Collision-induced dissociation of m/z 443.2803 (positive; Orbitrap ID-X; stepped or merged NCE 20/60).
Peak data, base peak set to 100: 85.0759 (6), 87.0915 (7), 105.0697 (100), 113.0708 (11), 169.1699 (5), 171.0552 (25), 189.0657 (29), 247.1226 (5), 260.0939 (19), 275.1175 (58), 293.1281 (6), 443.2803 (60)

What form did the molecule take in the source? [M+H]+
Formula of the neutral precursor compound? C28H34N4O
So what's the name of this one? 1-CYCLOHEXYL-4-{1-[(4-METHYLPHENYL)METHYL]-4-(PYRIDIN-4-YL)-1H-PYRROLE-2-CARBONYL}PIPERAZINE
Assigned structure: Cc1ccc(Cn2cc(-c3ccncc3)cc2C(=O)N2CCN(C3CCCCC3)CC2)cc1
